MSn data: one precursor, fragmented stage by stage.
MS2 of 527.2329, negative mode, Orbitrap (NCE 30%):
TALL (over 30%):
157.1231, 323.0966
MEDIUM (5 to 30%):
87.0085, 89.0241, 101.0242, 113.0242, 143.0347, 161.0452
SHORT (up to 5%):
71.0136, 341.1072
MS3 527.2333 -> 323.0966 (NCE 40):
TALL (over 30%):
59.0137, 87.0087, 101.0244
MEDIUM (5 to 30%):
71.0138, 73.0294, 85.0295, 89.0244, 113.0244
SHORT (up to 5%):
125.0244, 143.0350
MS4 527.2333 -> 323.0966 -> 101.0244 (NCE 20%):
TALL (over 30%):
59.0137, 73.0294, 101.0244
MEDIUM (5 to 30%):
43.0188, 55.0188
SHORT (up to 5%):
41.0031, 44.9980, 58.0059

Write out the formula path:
C22H39O14- -(C10H20O4)-> C12H19O10- -(C8H14O7)-> C4H5O3-
1. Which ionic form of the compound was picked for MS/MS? [M+HCOO]-
2. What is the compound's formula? C21H38O12
3. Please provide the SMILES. CC(C)CCCCCC(=O)OCC1OC(OC2OC(CO)C(O)C(O)C2O)C(O)C(O)C1O
